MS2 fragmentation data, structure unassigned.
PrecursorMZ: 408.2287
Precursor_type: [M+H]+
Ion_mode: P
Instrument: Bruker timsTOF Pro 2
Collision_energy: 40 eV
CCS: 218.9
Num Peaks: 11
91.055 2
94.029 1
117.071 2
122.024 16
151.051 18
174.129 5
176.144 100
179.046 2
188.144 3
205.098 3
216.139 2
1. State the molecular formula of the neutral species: C24H29N3O3
2. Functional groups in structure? amide; benzene ring; pyridine; piperidine
3. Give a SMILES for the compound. O=C(NCC(=O)N1CCC(Cc2ccccc2)CC1)c1ccnc(OC2CCC2)c1
